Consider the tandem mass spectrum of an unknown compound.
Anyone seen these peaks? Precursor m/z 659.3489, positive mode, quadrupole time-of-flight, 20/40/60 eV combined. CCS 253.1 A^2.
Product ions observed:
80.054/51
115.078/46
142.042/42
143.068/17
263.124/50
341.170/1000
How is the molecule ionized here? [2M+Na]+. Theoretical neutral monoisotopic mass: 318.1804. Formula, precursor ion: C30H44N12NaO4+. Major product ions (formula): 341.170 C15H22N6NaO2+; 263.124 C11H15N6O2+. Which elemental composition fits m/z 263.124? C11H15N6O2+. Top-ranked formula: C15H22N6O2. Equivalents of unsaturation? 8. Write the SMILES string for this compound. CC(=O)N1CCN(c2nc3c(cnn3C(C)(C)C)c(=O)[nH]2)CC1.
